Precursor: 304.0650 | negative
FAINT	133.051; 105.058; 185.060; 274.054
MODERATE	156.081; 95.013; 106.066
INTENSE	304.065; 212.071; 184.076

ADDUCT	[M-H]-
CANDIDATE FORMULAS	C15H15NO4S (+0.3 ppm), C8H15N7O2S2 (-1.9 ppm), C9H18Cl2FN3O3 (+4.4 ppm); 27 CHNOPSFCl formulas within 5 ppm
FORMULA	C15H15NO4S
GROUPS	aniline nitrogen; sulfonamide; benzene ring
SMILES	Cc1cccc(NS(=O)(=O)c2ccc3c(c2)OCCO3)c1
NAME	N-(3-methylphenyl)-2,3-dihydro-1,4-benzodioxine-6-sulfonamide
INSTRUMENT	Orbitrap ID-X
COLLISION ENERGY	NCE 20/45/60 merged
